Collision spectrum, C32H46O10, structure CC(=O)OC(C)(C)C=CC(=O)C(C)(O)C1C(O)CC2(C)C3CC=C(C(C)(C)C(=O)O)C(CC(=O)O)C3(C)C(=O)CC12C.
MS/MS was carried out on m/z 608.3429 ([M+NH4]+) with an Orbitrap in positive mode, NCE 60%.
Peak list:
175.112	100
67.054	26
95.049	24
119.085	17
105.070	17
133.101	14
111.080	12
145.101	12
97.065	11
93.070	11
107.085	10
161.096	10
157.101	9
203.107	8
223.149	7
171.117	7
